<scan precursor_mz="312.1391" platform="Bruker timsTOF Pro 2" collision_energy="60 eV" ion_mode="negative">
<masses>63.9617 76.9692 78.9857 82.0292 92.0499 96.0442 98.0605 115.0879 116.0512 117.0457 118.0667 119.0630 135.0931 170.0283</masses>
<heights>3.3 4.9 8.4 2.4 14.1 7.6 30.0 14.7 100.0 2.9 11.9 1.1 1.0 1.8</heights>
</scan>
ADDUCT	[M-H]-
NEUTRAL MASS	313.1460
FORMULA	C14H23N3O3S
FRAGMENTS	118.0667 C8H8N-; 116.0512 C8H6N-; 115.0879 C5H11N2O-; 98.0605 C5H8NO-; 92.0499 C6H6N-
SMILES	CC(N)CCC(=O)NC(C)c1ccccc1NS(C)(=O)=O
NAME	4-amino-N-[1-(2-methanesulfonamidophenyl)ethyl]pentanamide
